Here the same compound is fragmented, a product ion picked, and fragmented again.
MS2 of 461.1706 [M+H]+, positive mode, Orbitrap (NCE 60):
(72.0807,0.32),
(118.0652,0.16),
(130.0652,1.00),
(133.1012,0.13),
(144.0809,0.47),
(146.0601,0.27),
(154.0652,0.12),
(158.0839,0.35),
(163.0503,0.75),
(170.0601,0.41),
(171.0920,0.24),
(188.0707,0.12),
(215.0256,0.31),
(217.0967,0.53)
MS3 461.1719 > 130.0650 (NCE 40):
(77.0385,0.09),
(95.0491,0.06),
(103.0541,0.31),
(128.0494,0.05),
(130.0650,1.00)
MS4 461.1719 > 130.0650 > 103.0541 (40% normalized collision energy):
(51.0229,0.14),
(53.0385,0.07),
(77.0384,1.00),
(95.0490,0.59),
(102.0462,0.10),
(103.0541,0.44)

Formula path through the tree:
C26H25N2O6+ -(C17H17NO6)-> C9H8N+ -(CHN)-> C8H7+
Formula: C26H24N2O6
Class: Organic acids and derivatives > Carboxylic acids and derivatives
Smiles: N(C(=O)COc1ccc2c3c(c(=O)oc2c1)CCCC3)C(Cc1c[nH]c2ccccc12)C(=O)O
